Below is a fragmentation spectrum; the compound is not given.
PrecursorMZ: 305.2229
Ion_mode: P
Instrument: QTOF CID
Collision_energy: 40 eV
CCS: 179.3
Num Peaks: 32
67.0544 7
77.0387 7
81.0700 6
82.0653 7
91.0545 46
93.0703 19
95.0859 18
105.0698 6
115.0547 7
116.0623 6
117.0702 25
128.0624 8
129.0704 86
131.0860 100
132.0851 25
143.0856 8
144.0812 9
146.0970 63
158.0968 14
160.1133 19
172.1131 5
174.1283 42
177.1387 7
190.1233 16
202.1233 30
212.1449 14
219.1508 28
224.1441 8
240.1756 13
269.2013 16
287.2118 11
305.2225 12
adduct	[M+H]+
neutral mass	304.2151
precursor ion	C18H29N2O2+
fragments	219.1508 C13H19N2O+; 202.1233 C13H16NO+; 174.1283 C12H16N+; 146.0970 C10H12N+; 131.0860 C10H11+; 129.0704 C10H9+; 117.0702 C9H9+; 91.0545 C7H7+
formula	C18H28N2O2
smiles	NCC1CN(CC(O)CC2(O)CCC2)CC1c1ccccc1
